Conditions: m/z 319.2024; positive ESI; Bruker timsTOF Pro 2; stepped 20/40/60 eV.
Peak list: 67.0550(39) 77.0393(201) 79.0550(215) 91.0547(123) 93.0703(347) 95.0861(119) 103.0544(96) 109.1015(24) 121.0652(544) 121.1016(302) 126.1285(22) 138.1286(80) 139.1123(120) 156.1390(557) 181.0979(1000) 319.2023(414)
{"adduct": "[M+H]+", "formula": "C18H26N2O3", "smiles": "CC(NC(=O)NC1CCOC12CCCCC2)c1cccc(O)c1"}
